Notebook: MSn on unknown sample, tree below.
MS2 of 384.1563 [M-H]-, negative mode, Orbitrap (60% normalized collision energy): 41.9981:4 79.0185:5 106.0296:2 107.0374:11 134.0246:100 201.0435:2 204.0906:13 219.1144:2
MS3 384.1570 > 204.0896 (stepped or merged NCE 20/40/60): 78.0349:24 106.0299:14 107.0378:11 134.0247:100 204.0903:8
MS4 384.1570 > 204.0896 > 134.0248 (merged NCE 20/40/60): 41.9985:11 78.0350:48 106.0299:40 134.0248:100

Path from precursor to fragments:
C20H22N3O5- -(C9H10NO3)-> C11H12N2O2- -(C4H8N)-> C7H4NO2-
Anyone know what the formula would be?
C20H23N3O5
Elucidated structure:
COc1ccc(NC(=O)C2CCCN2C(=O)C(C)NC(=O)c2ccco2)cc1
